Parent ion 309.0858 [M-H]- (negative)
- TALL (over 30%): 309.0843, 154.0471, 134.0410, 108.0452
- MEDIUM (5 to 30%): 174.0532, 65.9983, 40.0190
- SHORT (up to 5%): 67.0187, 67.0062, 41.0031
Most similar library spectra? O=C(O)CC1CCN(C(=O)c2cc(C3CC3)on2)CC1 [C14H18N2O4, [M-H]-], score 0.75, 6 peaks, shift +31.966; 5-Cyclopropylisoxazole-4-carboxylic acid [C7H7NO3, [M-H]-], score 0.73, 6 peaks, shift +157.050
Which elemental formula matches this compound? C15H13F3N2O2
Formula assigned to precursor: C15H12F3N2O2-
rdbe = 9
What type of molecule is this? Benzenoids > Benzene and substituted derivatives > Trifluoromethylbenzenes
What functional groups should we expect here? amide; nitrile; benzene ring; trifluoromethyl
Resolved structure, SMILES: Cc1cc(NC(=O)C(C#N)=C(O)C2CC2)ccc1C(F)(F)F
Substance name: Laflunimus
Which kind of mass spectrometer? Orbitrap ID-X, MSn scans merged into one pseudo-MS2
CE: NCE 20/40/45/60 merged
